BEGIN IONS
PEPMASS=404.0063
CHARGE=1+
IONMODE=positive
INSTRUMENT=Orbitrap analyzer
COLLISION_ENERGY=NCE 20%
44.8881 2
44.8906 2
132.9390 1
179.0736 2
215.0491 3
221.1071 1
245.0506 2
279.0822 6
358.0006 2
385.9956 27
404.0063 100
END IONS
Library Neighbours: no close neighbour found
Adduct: [M+H]+
Formula: C17H14BrN3O2S
Fragments: 385.9956 C17H13BrN3OS+; 279.0822 C16H13N3S+
Neutral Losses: H2O (water) to 385.9956
Class: Organoheterocyclic compounds > Azoles > Triazoles
Smiles: O=C(O)CSc1nnc(Br)n1-c1ccc(C2CC2)c2ccccc12
Name: Lesinurad
